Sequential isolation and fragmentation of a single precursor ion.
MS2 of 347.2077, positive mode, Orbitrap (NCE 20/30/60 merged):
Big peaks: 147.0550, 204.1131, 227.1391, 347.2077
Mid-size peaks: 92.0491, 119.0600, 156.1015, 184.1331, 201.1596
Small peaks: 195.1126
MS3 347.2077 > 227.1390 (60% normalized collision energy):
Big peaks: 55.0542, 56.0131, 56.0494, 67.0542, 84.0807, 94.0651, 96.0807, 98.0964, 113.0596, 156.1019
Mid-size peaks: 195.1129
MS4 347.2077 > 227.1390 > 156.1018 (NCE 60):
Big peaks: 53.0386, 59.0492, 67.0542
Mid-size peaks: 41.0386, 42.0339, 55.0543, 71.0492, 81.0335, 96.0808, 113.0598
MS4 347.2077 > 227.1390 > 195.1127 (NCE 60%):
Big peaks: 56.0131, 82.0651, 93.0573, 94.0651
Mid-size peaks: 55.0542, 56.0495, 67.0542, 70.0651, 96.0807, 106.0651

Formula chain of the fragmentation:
C18H27N4O3+ -(C7H8N2)-> C11H19N2O3+ -(C3H5NO)-> C8H14NO2+
C18H27N4O3+ -(C7H8N2)-> C11H19N2O3+ -(CH4O)-> C10H15N2O2+
ADDUCT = [M+H]+
FORMULA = C18H26N4O3
SMILES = COC(=O)C1CCN(CCCNC(=O)c2cc3c(ccn3C)[nH]2)CC1
